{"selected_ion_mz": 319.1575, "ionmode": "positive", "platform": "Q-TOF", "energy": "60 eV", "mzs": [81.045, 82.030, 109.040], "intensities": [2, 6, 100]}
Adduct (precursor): [M+H]+. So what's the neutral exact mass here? 318.1492. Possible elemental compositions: C18H23ClN2O (+1.0 ppm), C16H19FN4O2 (+3.2 ppm), C17H28Cl2O (-4.7 ppm), C15H27ClN2OS (-9.6 ppm); 37 CHNOPSFCl formulas within 10 ppm. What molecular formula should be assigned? C16H19FN4O2. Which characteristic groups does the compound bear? amide; methoxy; aniline nitrogen; benzene ring; piperazine; pyrazole; aryl fluoride. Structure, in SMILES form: COc1ccc(F)c(N2CCN(C(=O)c3cnn(C)c3)CC2)c1.
